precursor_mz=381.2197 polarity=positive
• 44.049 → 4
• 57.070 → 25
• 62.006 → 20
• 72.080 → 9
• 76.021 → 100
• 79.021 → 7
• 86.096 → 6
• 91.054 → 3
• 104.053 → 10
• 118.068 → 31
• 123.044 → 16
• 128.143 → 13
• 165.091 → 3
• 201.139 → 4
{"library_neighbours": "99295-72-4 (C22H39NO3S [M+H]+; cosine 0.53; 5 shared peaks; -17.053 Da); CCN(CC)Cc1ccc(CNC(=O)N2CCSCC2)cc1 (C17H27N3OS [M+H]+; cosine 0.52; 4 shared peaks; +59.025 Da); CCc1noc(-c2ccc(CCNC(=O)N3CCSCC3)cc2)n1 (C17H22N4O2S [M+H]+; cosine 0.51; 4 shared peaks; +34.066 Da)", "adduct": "[M+H]+", "neutral_mass": "380.2134", "formula": "C20H32N2O3S", "fragments": "128.143 C8H18N+; 123.044 C7H7O2+; 118.068 C5H12NS+; 62.006 CH4NS+; 57.070 C4H9+", "class": "Organoheterocyclic compounds > Coumarans", "groups": "carbamate, benzene ring", "name": "Carbosulfan", "smiles": "CCCCN(CCCC)SN(C)C(=O)Oc1cccc2c1OC(C)(C)C2", "instrument": "Orbitrap ID-X", "collision_energy": "60% (normalized)"}
